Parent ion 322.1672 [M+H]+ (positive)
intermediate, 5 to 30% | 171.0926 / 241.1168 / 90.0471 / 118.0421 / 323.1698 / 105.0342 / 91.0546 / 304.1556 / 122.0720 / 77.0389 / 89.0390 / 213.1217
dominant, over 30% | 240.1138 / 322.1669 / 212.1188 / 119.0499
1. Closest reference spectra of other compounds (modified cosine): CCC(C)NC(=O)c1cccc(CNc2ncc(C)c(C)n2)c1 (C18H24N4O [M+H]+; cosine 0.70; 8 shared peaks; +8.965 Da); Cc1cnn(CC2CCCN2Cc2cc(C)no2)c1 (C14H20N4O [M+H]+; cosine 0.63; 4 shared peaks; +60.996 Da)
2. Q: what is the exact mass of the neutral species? 321.1590
3. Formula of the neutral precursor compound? C18H19N5O
4. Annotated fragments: 240.1138 C14H14N3O+; 212.1188 C13H14N3+; 119.0499 C8H7O+
5. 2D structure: Cc1cnn(Cc2ccc(C(=O)Nc3cc4n(n3)CCC4)cc2)c1
6. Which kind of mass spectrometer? Bruker timsTOF Pro 2
7. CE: 20/40/60 eV combined
8. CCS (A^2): 188.9
